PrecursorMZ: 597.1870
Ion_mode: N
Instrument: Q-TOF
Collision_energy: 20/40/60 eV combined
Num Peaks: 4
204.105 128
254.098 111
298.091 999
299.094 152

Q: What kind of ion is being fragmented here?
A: [2M-H]-
Q: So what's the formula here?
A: C14H15F2NO4
Q: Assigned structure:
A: O=C(O)C1CCN(C(=O)c2cccc(OC(F)F)c2)CC1
